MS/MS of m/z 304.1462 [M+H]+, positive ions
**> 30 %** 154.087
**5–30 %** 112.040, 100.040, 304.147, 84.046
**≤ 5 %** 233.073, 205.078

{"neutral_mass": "303.1383", "formula": "C16H18FN3O2", "fragments": "233.073 C12H10FN2O2+; 205.078 C11H10FN2O+; 84.046 C4H6NO+", "smiles": "Cc1cc(-c2noc(CCC(=O)N3CC(C)C3)n2)ccc1F", "instrument": "Bruker timsTOF Pro 2", "collision_energy": "20 eV", "ccs": "175.2"}
